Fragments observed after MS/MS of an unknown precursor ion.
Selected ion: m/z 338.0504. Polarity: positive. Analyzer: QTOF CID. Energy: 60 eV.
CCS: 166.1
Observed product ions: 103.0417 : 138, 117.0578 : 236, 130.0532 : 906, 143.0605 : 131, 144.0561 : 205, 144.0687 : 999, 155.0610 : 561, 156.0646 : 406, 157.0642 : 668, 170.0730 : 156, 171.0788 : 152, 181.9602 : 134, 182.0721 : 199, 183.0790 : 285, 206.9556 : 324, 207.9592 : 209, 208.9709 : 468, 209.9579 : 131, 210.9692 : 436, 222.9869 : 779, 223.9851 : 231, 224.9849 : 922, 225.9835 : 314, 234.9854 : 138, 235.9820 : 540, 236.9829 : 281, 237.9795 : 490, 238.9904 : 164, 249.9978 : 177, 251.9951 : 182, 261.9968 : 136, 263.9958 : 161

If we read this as [M+H]+, the neutral should be 338.0504 - 1.0073 = 337.0431 Da.
The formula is C14H16BrN3O2 (+1.6 ppm, RDBE 8).
Peak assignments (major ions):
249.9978 C10H9BrN3+, loss of C4H8O2
235.9820 C9H7BrN3+, loss of C5H10O2
208.9709 C8H6BrN2+, loss of C6H11NO2
206.9556 C8H4BrN2+, loss of C6H13NO2
182.0721 C11H8N3+, loss of C3H9BrO2
170.0730 C10H8N3+, loss of C4H9BrO2
155.0610 C10H7N2+, loss of C4H10BrNO2
144.0561 C8H6N3+, loss of C6H11BrO2
130.0532 C8H6N2+, loss of C6H11BrNO2
So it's c1c(Br)ccc2ncnc(N3CC(CO)OCC3C)c12, which fits C14H16BrN3O2.
